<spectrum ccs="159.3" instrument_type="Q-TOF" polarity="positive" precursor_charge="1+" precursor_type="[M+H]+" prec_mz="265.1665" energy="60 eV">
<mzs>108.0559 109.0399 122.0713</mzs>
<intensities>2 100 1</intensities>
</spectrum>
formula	C13H20N4O2
smiles	CC1C(C)N(C(=O)c2ccn(C)n2)C(C)C(=O)N1C
